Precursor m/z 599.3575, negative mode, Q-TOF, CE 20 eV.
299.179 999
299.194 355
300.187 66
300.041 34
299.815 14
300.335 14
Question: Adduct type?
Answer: [2M-H]-
Question: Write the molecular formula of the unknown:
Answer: C18H24N2O2
